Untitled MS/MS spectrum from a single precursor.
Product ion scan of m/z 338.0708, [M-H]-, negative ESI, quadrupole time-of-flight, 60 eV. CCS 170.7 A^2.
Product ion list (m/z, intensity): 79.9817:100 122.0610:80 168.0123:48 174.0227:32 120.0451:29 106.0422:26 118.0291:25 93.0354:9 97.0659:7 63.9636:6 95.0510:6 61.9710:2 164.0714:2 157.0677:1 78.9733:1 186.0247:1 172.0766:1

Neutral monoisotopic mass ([M-H]-): 338.0708 + 1.0073 = 339.0781 Da
formula_candidates=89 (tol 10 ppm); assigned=C15H17NO6S; error=+1.2 ppm; rdbe=8
Working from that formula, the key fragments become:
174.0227 C6H8NO3S-, loss of C9H8O3
168.0123 C7H6NO2S-, loss of C8H10O4
122.0610 C7H8NO-, loss of C8H8O5S
120.0451 C7H6NO-, loss of C8H10O5S
118.0291 C7H4NO-, loss of C8H12O5S
106.0422 C7H6O-, loss of C8H10NO5S
79.9817 H2NO2S-, loss of C15H14O4
So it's Cc1cc(S(=O)(=O)NCc2cccc(OCC(=O)O)c2)c(C)o1, which fits C15H17NO6S.
